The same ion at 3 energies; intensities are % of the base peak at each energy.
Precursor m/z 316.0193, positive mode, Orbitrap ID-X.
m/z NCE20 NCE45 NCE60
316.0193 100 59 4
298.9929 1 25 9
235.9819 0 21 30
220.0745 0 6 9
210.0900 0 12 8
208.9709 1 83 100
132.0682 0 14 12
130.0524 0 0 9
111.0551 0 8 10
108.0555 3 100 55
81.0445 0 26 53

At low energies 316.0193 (C13H11BrN5+) dominates the spectrum; 208.9709 (C8H6BrN2+) does so at high energies.
1. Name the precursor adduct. [M+H]+
2. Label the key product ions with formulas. 298.9929 C13H8BrN4+, 235.9819 C9H7BrN3+, 208.9709 C8H6BrN2+, 108.0555 C5H6N3+, 81.0445 C4H5N2+
3. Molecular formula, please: C13H10BrN5
4. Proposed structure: Brc1ccc2ncnc(NCc3ncccn3)c2c1
5. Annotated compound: 6-bromo-N-[(pyrimidin-2-yl)methyl]quinazolin-4-amine
